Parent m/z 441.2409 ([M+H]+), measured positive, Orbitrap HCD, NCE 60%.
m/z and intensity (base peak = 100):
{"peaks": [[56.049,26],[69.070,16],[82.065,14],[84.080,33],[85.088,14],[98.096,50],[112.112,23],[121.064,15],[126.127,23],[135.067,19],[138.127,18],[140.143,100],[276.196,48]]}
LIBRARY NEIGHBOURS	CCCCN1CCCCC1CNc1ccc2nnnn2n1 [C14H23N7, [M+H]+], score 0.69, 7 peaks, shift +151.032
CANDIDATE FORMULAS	C17H34ClF5N4O (-1.2 ppm), C22H36N2O5S (-2.0 ppm), C22H39ClF2O2S (+2.0 ppm), C15H36N8O3S2 (-3.5 ppm); 54 CHNOPSFCl formulas within 5 ppm
FORMULA	C22H36N2O5S
CLASS	Carboxylic acids and derivatives / Amino acids, peptides, and analogues
SMILES	CCCCS(=O)(=O)NC(Cc1ccc(OCCCCC2CCNCC2)cc1)C(=O)O
NAME	tirofiban
